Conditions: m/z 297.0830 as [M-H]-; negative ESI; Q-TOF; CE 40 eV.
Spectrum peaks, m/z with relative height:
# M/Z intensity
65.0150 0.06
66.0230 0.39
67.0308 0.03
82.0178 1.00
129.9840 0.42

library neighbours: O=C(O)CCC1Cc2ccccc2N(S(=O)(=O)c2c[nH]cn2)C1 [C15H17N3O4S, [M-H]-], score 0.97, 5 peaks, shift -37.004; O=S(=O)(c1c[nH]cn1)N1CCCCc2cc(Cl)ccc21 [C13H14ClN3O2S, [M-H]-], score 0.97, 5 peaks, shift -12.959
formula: C12H15FN4O2S
fragments: 129.9840 C3H2N2O2S-; 65.0150 C3HN2-
smiles: CCCNc1cccc(F)c1NS(=O)(=O)c1c[nH]cn1
